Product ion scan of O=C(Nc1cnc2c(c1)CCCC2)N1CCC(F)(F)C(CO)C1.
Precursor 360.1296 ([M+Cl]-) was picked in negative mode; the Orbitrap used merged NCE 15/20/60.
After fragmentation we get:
| Ion m/z | Rel. Int. |
| ----- | ----- |
| 324.1527 | 1.00 |
| 147.0925 | 0.23 |
| 360.1292 | 0.22 |
| 106.0297 | 0.03 |
| 304.1461 | 0.02 |
| 108.0453 | 0.02 |
